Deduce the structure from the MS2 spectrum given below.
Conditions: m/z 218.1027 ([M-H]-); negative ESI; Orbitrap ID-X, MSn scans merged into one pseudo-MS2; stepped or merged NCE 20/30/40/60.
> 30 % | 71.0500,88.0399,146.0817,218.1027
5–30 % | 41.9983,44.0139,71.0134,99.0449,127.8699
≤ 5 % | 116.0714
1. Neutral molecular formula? C9H17NO5
2. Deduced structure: CC(C)(CO)C(O)C(=O)NCCC(=O)O
3. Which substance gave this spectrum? pantothenic acid
